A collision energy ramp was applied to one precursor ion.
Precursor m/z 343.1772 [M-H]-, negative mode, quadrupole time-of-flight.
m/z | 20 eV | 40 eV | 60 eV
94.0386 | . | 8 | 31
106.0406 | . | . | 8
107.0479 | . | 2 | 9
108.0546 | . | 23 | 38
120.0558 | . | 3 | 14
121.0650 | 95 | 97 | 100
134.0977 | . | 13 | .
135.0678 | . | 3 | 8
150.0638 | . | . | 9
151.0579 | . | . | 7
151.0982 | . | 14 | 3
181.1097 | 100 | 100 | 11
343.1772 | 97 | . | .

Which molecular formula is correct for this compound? C18H24N4O3
2D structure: Cc1cccc(C)c1OCC(=O)N(C)CC1OCCC1c1ncn[nH]1
